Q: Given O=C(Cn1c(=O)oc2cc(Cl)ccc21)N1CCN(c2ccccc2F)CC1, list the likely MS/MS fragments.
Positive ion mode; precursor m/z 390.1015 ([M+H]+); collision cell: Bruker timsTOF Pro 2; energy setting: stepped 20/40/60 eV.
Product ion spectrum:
390.103/100 C19H18ClFN3O3+
182.001/61 C8H5ClNO2+
111.000/34
181.114/26 C10H14FN2+
138.072/22 C8H9FN+
138.011/20 C7H5ClN+
102.034/13 C7H4N+
CCS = 185.1
